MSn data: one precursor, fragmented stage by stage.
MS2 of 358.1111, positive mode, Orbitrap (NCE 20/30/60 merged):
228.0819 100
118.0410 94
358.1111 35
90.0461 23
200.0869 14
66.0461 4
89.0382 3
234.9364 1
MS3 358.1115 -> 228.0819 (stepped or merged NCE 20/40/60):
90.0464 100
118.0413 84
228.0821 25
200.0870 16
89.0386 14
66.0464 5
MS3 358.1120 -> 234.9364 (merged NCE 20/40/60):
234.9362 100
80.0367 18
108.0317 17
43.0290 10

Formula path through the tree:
C19H18ClFN3O+ -(C5H7ClN2)-> C14H11FNO+
adduct: [M+H]+
formula: C19H17ClFN3O
smiles: Cc1nn(Cc2ccc(C(=O)Nc3ccccc3F)cc2)c(C)c1Cl
